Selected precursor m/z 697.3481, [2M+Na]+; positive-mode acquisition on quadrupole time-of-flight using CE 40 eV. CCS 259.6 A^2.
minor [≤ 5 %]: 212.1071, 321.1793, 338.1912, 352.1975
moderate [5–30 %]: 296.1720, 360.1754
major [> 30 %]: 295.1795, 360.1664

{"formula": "C20H23N3O2", "smiles": "O=C1CCN(CC(=O)N(Cc2ccccc2)c2ccccc2)CCN1"}
